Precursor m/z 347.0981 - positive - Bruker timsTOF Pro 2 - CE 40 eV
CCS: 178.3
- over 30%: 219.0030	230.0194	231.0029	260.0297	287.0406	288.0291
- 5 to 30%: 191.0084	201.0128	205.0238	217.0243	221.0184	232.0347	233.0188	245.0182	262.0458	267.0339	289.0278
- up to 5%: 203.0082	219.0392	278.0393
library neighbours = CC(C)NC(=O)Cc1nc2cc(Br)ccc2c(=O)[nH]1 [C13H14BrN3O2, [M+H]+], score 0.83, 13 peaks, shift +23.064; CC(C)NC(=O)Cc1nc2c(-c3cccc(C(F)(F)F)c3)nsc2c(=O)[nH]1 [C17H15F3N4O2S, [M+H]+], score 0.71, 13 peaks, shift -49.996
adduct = [M+H]+
neutral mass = 346.0900
formula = C16H15FN4O2S
fragments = 287.0406 C13H8FN4OS+; 262.0458 C12H9FN3OS+; 260.0297 C12H7FN3OS+; 231.0029 C11H4FN2OS+; 230.0194 C11H5FN3S+
smiles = CCCNC(=O)Cc1nc2c(-c3ccccc3F)nsc2c(=O)[nH]1
